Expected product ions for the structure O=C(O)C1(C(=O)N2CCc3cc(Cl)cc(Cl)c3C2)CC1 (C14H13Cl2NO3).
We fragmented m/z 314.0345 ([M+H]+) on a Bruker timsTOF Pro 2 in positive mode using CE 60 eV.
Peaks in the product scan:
medium: m/z 69.034 [C4H5O+], 113.024 [C5H5O3+], 131.073 [C9H9N+], 140.050, 149.016 [C9H6Cl+], 158.060 [C10H8NO+], 164.026 [C9H7ClN+], 165.033, 166.019, 175.019
strong: m/z 95.014 [C5H3O2+], 115.055 [C9H7+], 130.066 [C9H8N+], 150.023 [C9H7Cl+], 193.030, 200.004 [C9H8Cl2N+]
CCS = 168.3
